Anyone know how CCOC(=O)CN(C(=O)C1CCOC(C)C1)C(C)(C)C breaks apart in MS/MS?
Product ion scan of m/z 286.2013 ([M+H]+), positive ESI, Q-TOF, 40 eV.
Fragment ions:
mz,intensity,formula
69.034,5,C4H5O+
69.071,6,C5H9+
77.040,5,C6H5+
79.055,30,C6H7+
81.070,100,C6H9+
83.050,5,C5H7O+
83.086,7,C6H11+
85.065,2,C5H9O+
97.065,12,C6H9O+
99.081,14,C6H11O+
104.071,59,C4H10NO2+
109.065,17,C7H9O+
111.081,5,C7H11O+
127.076,89,C7H11O2+
138.092,7,C8H12NO+
156.102,2,C8H14NO2+
184.098,2,C9H14NO3+
Collision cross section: 166.5
